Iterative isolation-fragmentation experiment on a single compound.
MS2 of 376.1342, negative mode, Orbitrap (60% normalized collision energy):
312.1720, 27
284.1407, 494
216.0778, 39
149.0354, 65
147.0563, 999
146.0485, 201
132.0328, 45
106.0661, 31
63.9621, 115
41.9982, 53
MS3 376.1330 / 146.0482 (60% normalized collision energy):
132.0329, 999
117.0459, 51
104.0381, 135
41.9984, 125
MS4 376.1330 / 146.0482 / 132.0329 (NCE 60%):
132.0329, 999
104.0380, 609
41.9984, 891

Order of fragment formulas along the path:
C18H22N3O4S-, minus C10H16NO3S gives C8H6N2O-, minus CH2 gives C7H4N2O-
ADDUCT	[M-H]-
FORMULA	C18H23N3O4S
NAME	4-(3-methyl-2-oxo-2,3-dihydro-1H-1,3-benzodiazole-5-carbonyl)-1lambda6-thia-4-azaspiro[5.5]undecane-1,1-dione
SMILES	Cn1c(=O)[nH]c2ccc(C(=O)N3CCS(=O)(=O)C4(CCCCC4)C3)cc21
